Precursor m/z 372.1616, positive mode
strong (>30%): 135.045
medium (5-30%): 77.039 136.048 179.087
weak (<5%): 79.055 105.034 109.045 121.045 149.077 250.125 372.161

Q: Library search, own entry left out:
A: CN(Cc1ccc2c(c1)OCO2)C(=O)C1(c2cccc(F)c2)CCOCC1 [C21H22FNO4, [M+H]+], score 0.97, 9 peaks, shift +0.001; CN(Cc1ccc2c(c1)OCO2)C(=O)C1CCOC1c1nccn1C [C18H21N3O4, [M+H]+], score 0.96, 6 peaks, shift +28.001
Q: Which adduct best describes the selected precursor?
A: [M+H]+
Q: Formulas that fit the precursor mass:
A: C22H18FN5 (-0.8 ppm), C21H22FNO4 (+2.8 ppm), C14H25N7OS2 (-5.1 ppm), C10H22FN7O7 (-5.8 ppm), C12H21F4N7S (+7.5 ppm); 76 CHNOPSFCl formulas within 10 ppm
Q: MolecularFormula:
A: C21H22FNO4
Q: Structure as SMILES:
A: CN(Cc1ccc2c(c1)OCO2)C(=O)C1(c2ccc(F)cc2)CCOCC1
Q: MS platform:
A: Bruker timsTOF Pro 2
Q: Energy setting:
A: 20/40/60 eV combined
Q: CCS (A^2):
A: 183.6
